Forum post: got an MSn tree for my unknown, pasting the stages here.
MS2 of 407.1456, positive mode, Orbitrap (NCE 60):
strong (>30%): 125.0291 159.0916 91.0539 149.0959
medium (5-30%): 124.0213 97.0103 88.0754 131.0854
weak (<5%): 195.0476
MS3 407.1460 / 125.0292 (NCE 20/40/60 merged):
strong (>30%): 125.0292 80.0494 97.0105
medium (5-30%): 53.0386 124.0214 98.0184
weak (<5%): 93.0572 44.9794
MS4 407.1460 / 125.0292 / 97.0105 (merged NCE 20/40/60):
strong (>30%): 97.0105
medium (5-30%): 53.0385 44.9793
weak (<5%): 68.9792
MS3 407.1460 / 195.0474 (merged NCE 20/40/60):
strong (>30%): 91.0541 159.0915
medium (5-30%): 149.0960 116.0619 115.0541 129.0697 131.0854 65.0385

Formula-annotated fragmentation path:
C20H27N2O3S2+, minus C14H20NO3S gives C6H7NS+, minus CH2N gives C5H5S+
C20H27N2O3S2+, minus C10H16N2OS gives C10H11O2S+
ADDUCT	[M+H]+
FORMULA	C20H26N2O3S2
SMILES	O=S(=O)(NCC(c1cccs1)N1CCOCC1)c1ccc2c(c1)CCCC2
